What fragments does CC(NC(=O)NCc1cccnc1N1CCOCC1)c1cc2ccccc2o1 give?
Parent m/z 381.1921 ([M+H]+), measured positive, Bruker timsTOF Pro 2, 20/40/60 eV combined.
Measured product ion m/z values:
- ABUNDANT [over 30%]: 121.0766 145.0655 165.1028 177.1028 220.1089 381.1930
- LESS ABUNDANT [5 to 30%]: 92.0502 115.0547 117.0704 133.0765 147.0922 149.0715 149.1076
- LOW ABUNDANCE [up to 5%]: 91.0549 119.0610 159.0921
